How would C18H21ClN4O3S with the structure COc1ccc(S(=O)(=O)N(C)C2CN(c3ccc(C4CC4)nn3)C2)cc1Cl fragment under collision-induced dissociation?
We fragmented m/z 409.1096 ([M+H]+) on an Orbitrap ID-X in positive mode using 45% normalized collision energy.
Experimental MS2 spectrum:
STRONG, > 30 %	148.087 [C8H10N3+]
MEDIUM, 5–30 %	160.087 [C9H10N3+], 161.095 [C9H11N3+], 174.103 [C10H12N3+]
WEAK, ≤ 5 %	57.057 [C3H7N+], 203.129 [C11H15N4+], 204.972 [C7H6ClO3S+], 409.110 [C18H22ClN4O3S+]
